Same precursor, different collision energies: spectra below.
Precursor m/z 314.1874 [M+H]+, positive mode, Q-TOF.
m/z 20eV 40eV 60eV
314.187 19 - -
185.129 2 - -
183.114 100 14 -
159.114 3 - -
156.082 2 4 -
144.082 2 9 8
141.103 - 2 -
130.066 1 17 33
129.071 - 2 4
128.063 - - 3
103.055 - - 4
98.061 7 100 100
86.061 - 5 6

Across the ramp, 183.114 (C9H15N2O2+) is the base peak at the low end and 98.061 (C5H8NO+) at the high end.
Q: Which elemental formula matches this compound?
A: C18H23N3O2
Q: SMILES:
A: O=C(CN1CCOCC1Cc1c[nH]c2ccccc12)N1CCC1
